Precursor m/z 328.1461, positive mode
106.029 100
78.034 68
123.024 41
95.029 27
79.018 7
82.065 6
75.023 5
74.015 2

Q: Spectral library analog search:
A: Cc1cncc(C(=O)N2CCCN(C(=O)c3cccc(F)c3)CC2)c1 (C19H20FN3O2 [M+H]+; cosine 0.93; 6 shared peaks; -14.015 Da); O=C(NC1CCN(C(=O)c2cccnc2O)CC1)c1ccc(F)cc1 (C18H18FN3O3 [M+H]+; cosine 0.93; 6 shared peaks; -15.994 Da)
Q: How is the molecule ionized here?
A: [M+H]+
Q: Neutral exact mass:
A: 327.1383
Q: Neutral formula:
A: C18H18FN3O2
Q: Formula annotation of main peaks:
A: 123.024 C7H4FO+, 106.029 C6H4NO+, 95.029 C6H4F+, 79.018 C5H3O+, 78.034 C5H4N+
Q: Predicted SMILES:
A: c1ccc(F)c(C(=O)NC2CCN(Cc3ccc(C#N)o3)CC2)c1
Q: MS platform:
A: Bruker timsTOF Pro 2
Q: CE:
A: 60 eV
Q: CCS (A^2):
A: 176.7
